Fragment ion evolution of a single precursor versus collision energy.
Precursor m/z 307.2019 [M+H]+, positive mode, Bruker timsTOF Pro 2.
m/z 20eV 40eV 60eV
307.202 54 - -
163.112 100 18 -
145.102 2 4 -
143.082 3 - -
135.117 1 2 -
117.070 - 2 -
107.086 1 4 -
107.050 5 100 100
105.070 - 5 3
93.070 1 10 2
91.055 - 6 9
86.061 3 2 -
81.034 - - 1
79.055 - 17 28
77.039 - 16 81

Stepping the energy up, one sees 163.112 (C11H15O+) lose its lead to 107.050 (C7H7O+).
Question: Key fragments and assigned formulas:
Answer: 163.112 C11H15O+; 107.050 C7H7O+; 93.070 C7H9+; 79.055 C6H7+; 77.039 C6H5+
Question: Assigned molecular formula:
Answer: C17H26N2O3
Question: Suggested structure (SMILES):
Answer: CNC(=O)C1CN(Cc2cccc(OCC(C)C)c2)CCO1
